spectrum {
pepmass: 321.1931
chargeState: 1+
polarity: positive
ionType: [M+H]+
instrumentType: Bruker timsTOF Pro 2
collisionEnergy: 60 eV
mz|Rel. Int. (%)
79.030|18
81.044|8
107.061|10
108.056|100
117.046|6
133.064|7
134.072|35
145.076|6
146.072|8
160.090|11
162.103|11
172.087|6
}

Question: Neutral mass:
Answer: 320.1848
Question: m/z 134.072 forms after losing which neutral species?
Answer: C9H17NO3
Question: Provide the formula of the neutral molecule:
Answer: C16H24N4O3
Question: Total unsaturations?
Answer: 7
Question: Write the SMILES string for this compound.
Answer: CC(C)N(CCC(=O)O)C(=O)C1CCN(c2cnccn2)CC1
